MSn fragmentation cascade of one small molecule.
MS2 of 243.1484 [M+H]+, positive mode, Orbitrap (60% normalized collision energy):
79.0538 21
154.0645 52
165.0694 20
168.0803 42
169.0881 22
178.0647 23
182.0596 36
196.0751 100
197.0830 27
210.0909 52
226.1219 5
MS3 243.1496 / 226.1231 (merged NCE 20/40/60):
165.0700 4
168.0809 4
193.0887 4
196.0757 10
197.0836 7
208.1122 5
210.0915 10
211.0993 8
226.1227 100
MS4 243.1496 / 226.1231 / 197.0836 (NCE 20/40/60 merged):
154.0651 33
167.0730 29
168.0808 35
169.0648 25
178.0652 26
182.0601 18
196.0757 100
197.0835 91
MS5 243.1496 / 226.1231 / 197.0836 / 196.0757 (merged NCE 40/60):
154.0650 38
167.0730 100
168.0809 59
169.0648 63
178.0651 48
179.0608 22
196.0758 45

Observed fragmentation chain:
C15H19N2O+, minus H3N gives C15H16NO+, minus C2H5 gives C13H11NO+, minus H gives C13H10NO+
- Give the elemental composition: C15H18N2O
- Superclass/class: Organoheterocyclic compounds > Quinolines and derivatives > Quinolones and derivatives
- Translate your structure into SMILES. CC=C1C2C=C(C)CC1(N)c1ccc(=O)[nH]c1C2
- What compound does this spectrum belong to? Huperzine A
